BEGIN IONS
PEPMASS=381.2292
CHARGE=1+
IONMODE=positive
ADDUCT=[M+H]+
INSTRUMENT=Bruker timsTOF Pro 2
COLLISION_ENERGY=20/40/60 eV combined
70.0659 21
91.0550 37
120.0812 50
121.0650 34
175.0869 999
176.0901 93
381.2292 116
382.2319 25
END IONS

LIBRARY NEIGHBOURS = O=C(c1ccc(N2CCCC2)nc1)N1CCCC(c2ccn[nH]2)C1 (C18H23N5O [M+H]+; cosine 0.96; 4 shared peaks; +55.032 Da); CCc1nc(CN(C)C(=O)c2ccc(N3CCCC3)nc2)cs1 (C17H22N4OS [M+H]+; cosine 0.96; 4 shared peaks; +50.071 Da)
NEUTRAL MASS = 380.2212
FORMULA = C22H28N4O2
FRAGMENTS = 175.0869 C10H11N2O+; 120.0812 C8H10N+; 91.0550 C7H7+
GROUPS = amide, methoxy, tertiary amine, benzene ring, pyridine, piperazine, pyrrolidine
SMILES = COc1ccccc1CN1CCN(C(=O)c2ccc(N3CCCC3)nc2)CC1
